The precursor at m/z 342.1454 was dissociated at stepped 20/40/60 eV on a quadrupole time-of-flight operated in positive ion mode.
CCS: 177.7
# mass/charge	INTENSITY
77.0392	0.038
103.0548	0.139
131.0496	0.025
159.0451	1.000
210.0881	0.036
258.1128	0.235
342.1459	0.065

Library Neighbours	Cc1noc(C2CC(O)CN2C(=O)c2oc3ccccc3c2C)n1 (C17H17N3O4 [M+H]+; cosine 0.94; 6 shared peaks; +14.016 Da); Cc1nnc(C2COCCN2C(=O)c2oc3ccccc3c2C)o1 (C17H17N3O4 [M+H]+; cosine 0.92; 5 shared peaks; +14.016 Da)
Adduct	[M+H]+
Neutral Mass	341.1376
Candidate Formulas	C18H25ClFNS (+0.3 ppm), C11H25ClN5O3P (-0.7 ppm), C18H19N3O4 (+1.7 ppm), C12H24ClN3O6 (+8.1 ppm); 54 CHNOPSFCl formulas within 10 ppm
Formula	C18H19N3O4
Precursor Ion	C18H20N3O4+
Fragments	258.1128 C15H16NO3+, 210.0881 C9H12N3O3+, 159.0451 C10H7O2+, 103.0548 C8H7+, 77.0392 C6H5+
Smiles	COC1CC(c2nc(C)no2)N(C(=O)c2oc3ccccc3c2C)C1
